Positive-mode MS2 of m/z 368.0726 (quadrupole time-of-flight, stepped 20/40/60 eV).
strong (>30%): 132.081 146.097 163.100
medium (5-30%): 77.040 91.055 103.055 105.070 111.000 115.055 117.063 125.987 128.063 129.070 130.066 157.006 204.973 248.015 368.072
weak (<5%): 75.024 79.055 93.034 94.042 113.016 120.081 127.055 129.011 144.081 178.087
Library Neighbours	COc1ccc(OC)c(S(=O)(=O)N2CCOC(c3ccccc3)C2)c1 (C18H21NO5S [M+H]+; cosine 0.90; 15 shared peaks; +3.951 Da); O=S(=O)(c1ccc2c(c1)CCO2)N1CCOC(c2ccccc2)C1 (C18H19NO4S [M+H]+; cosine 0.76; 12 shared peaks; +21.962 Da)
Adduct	[M+H]+
Candidate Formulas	C17H18ClNO4S (+2.2 ppm), C9H14ClF4N5O4 (-4.7 ppm), C17H19Cl2N3S (-6.4 ppm); 135 CHNOPSFCl formulas within 10 ppm
Formula	C17H18ClNO4S
Groups	methoxy; sulfonamide; benzene ring; morpholine; aryl chloride
Smiles	C1COC(c2ccccc2)CN1S(=O)(=O)c1ccc(Cl)cc1OC
